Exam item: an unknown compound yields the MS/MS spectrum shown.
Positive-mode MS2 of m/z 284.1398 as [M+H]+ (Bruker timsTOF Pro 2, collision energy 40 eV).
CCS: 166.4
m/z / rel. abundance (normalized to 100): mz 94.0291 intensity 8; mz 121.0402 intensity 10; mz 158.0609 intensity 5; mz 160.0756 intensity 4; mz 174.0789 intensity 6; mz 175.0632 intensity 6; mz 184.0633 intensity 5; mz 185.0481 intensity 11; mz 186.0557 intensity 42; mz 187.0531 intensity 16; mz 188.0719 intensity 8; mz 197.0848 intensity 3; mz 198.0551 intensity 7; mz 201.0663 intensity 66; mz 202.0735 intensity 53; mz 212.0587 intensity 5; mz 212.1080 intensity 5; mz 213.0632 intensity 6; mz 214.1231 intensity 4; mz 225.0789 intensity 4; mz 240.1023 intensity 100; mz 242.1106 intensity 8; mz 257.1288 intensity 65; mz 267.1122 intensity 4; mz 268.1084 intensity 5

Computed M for [M+H]+: 284.1398 - 1.0073 = 283.1325
Accurate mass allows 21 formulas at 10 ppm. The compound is C16H17N3O2 (+1.6 ppm, 10 rings plus double bonds).
Interpretation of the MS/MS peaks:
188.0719 C11H10NO2+, loss of C5H8N2
175.0632 C10H9NO2+, loss of C6H9N2
174.0789 C10H10N2O+, loss of C6H8NO
121.0402 C6H5N2O+, loss of C10H13NO
94.0291 C5H4NO+, loss of C11H14N2O
Interpreted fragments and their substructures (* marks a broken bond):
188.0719 *C(=O)N1CC(C)(C)Oc2ccccc21
121.0402 *C(=O)c1cncnc1C
In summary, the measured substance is Cc1ncncc1C(=O)N1CC(C)(C)Oc2ccccc21, of composition C16H17N3O2.
